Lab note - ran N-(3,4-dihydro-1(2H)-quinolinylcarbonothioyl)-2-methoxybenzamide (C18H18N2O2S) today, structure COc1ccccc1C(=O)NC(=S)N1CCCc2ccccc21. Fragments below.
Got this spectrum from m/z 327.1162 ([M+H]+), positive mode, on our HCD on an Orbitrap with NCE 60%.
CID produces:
INTENSE, above 30% of base peak: m/z 135.0438 [C8H7O2+] / 148.0214 [C8H6NS+]
MODERATE, 5-30%: m/z 95.0488 [C6H7O+] / 106.0648 [C7H8N+] / 134.0962 [C9H12N+] / 143.0728 / 176.0529 [C10H10NS+]
FAINT, below 5%: m/z 79.0539 [C6H7+] / 105.0444 / 142.0650 / 160.0756
